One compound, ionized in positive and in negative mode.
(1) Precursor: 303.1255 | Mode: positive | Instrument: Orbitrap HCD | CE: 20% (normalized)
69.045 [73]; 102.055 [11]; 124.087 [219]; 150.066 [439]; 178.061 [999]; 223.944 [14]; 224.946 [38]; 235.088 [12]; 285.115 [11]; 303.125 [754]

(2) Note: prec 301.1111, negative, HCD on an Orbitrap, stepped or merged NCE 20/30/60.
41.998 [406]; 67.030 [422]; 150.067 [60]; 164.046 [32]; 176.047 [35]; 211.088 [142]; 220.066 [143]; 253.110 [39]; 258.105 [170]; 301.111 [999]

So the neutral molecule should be 302.1182 from 303.1255 as [M+H]+; 302.1184 from 301.1111 as [M-H]-.
formula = C15H15FN4O2
fragments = from the [M+H]+ precursor, 178.061 C8H8N3O2+; 150.066 C7H8N3O+; 124.087 C6H10N3+; 69.045 C3H5N2+
smiles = Cc1ccc(F)c(N2C(=O)NC(C)(Cn3cccn3)C2=O)c1
